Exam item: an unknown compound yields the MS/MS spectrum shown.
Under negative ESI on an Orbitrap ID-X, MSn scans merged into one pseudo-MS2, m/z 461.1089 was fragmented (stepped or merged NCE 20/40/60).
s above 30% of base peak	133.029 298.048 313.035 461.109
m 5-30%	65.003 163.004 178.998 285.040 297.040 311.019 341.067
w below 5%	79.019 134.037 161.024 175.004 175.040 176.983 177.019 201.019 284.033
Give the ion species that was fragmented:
[M-H]-
Formula:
C22H22O11
Anyone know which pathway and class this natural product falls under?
Shikimates and Phenylpropanoids / Flavonoids / Flavones
Putative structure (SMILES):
OC1C(O)C(CO)OC(c2c(OC)cc3oc(-c4ccc(O)c(O)c4)cc(=O)c3c2O)C1O
What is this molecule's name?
Swertiajaponin
